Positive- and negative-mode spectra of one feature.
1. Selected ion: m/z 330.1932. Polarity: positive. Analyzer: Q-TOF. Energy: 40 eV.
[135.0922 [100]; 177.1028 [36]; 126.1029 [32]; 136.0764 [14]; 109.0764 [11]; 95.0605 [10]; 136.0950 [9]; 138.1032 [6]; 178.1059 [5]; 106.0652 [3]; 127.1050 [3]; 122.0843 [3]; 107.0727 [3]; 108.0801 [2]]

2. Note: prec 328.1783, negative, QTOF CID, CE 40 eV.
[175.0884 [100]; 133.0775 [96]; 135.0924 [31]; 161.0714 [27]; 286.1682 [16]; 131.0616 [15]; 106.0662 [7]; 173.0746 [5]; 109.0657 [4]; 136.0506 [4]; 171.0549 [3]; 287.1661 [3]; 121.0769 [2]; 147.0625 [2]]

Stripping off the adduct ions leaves 329.1859 from 330.1932 as [M+H]+, 329.1856 from 328.1783 as [M-H]-.
Formula: C17H23N5O2
Fragments: from the [M+H]+ precursor, 177.1028 C10H13N2O+, 136.0764 C8H10NO+, 135.0922 C8H11N2+, 126.1029 C6H12N3+, 109.0764 C6H9N2+
Smiles: CC(=O)Nc1ccc(C)c(NCC(=O)Nc2c(C)nn(C)c2C)c1
